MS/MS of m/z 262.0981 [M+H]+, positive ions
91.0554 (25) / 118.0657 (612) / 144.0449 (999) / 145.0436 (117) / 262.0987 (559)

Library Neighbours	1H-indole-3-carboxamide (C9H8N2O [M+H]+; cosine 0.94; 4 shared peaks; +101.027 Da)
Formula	C16H11N3O
Smiles	N#Cc1ccccc1NC(=O)c1c[nH]c2ccccc12
Name	N-(2-cyanophenyl)-1H-indole-3-carboxamide
Instrument	Bruker timsTOF Pro 2
Collision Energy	20 eV
Ccs	157.8
